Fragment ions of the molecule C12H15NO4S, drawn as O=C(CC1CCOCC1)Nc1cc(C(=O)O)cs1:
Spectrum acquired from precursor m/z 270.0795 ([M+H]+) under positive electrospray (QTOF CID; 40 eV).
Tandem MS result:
S (above 30% of base peak): [83.0499 [C5H7O+]]
M (5-30%): [81.0709 [C6H9+],98.0063 [C4H4NS+],100.0220 [C4H6NS+],123.9851 [C5H2NOS+],126.0012 [C5H4NOS+],141.9960 [C5H4NO2S+],144.0118 [C5H6NO2S+]]
W (below 5%): [79.0548 [C6H7+],98.9909 [C4H3OS+]]
CCS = 164.0
